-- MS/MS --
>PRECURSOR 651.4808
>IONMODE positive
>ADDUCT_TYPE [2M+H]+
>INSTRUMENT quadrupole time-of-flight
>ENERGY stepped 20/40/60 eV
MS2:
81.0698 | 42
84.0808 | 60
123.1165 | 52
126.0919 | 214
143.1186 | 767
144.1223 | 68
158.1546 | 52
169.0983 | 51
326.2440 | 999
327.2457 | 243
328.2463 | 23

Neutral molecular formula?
C17H31N3O3
What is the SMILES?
CC(=O)N1CCC(NC(=O)NCC2(C(C)CCO)CCC2)CC1
